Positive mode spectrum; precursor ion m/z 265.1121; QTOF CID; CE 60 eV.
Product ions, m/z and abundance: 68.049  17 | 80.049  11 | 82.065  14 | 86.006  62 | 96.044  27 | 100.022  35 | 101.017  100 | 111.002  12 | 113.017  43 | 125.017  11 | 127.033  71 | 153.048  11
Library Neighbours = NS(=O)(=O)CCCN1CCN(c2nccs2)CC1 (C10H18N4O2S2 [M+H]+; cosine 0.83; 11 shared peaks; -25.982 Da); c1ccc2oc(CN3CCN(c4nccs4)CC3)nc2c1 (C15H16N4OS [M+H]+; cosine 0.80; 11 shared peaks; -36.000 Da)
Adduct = [M+H]+
Candidate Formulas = C12H16N4OS (+1.3 ppm), C9H14F6N2 (-4.9 ppm), C9H14F2N4O3 (+5.4 ppm); 20 CHNOPSFCl formulas within 10 ppm
Formula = C12H16N4OS
Precursor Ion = C12H17N4OS+
Fragments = 127.033 C5H7N2S+, 113.017 C4H5N2S+, 101.017 C3H5N2S+, 96.044 C5H6NO+, 86.006 C3H4NS+
Smiles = Cc1cc(CN2CCN(c3nccs3)CC2)on1
